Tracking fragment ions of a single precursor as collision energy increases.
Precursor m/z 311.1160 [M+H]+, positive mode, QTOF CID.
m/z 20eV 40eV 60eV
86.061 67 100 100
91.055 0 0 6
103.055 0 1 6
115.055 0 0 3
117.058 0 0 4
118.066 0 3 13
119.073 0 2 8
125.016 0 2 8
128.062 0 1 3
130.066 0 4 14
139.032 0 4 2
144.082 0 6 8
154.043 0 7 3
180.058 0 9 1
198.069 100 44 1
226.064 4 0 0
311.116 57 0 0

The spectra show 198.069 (C10H13ClNO+) as the strongest signal at low energy, with 86.061 (C4H8NO+) taking its place at high energy.
Major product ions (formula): 198.069 C10H13ClNO+; 130.066 C9H8N+; 118.066 C8H8N+; 86.061 C4H8NO+. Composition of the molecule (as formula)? C15H19ClN2O3. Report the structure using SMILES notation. O=C(C1COCCN1)N1CCOC(c2ccccc2Cl)C1.
